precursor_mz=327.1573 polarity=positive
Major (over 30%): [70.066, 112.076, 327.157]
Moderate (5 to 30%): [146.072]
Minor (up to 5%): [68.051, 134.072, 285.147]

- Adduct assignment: [M+H]+
- Neutral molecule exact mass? 326.1491
- Identify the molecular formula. C16H18N6O2
- Identify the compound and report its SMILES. CC(=O)N1CCCC1c1noc(Cn2ncc3cc(C)cnc32)n1
- Annotated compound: 1-{2-[5-({5-methyl-1H-pyrazolo[3,4-b]pyridin-1-yl}methyl)-1,2,4-oxadiazol-3-yl]pyrrolidin-1-yl}ethan-1-one
- Instrument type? Bruker timsTOF Pro 2
- Collision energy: stepped 20/40/60 eV
- Collision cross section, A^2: 172.6
